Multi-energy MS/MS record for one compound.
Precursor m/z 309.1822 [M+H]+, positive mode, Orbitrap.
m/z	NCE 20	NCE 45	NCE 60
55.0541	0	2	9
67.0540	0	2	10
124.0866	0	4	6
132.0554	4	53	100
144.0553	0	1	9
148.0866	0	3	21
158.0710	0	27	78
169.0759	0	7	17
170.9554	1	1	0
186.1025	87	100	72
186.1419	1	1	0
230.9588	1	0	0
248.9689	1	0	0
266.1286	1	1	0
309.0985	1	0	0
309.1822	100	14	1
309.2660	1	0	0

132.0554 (C7H6N3+) becomes the base peak at high energy, while 309.1822 (C17H21N6+) holds that role at low energy.
- Write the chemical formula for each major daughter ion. 186.1025 C11H12N3+, 169.0759 C11H9N2+, 158.0710 C9H8N3+, 148.0866 C8H10N3+, 132.0554 C7H6N3+
- Identify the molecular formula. C17H20N6
- Predicted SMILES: Cc1cnc(N(C)C2CCCN(c3ncccc3C#N)C2)nc1
